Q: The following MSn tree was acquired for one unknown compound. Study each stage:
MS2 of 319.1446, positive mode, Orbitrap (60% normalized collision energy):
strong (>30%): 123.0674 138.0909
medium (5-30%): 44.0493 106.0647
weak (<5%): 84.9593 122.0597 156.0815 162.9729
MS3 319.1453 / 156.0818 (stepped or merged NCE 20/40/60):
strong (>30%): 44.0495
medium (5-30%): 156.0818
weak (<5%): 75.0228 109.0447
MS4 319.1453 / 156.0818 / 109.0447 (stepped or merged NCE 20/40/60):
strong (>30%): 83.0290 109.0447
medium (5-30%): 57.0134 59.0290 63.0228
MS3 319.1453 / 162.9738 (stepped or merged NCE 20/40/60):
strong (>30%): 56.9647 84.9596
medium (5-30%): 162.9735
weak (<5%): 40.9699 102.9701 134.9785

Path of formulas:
C17H20FN2O3+, minus C9H9NO2 gives C8H11FNO+, minus CH5NO gives C7H6F+
Q: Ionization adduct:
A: [M+H]+
Q: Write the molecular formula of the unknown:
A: C17H19FN2O3
Q: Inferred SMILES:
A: COc1ccc(C)cc1NC(=O)NCCOc1ccc(F)cc1
